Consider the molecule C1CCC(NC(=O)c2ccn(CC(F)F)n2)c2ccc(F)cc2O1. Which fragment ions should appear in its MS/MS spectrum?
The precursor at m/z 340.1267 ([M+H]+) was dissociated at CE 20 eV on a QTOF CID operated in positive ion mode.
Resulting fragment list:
165.072/999[C10H10FO+] 176.064/682 159.037/440[C6H5F2N2O+] 109.045/22[C7H6F+] 137.076/20[C9H10F+]
